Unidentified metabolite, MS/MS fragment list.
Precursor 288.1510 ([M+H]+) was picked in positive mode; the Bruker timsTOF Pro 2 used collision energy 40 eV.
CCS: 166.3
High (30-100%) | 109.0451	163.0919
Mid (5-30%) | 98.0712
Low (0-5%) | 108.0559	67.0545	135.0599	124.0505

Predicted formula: C16H18FN3O
Structure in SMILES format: Cn1ccc(NC(=O)C2(c3ccccc3F)CCCC2)n1
